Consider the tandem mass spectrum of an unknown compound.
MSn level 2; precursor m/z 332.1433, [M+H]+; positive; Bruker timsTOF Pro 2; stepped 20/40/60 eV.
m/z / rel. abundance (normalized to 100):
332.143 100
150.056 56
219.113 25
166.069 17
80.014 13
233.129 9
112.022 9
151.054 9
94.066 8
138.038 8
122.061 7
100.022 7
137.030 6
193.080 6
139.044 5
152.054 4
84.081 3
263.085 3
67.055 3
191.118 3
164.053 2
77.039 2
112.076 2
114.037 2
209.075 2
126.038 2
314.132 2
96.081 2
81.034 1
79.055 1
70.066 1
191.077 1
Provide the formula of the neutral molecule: C17H21N3O2S. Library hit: 3-[2-(4-methyl-1,3-thiazol-2-yl)piperidine-1-carbonyl]-4,5,6,7-tetrahydro-2,1-benzoxazole. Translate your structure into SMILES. Cc1csc(C2CCCCN2C(=O)c2onc3c2CCCC3)n1.
